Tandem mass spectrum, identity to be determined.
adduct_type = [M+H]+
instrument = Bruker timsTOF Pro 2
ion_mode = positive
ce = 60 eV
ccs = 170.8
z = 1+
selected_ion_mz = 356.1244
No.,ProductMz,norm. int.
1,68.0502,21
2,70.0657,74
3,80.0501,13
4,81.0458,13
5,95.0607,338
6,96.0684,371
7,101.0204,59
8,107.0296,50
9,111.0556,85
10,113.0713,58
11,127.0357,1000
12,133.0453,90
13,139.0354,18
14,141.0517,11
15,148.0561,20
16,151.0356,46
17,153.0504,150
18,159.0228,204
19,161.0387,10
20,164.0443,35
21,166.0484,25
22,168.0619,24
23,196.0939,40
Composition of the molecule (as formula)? C16H19F2N3O2S
Structural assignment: Cc1c(S(=O)(=O)N2CCCC2Cc2cc(F)ccc2F)cnn1C
Proper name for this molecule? 4-({2-[(2,5-difluorophenyl)methyl]pyrrolidin-1-yl}sulfonyl)-1,5-dimethyl-1H-pyrazole
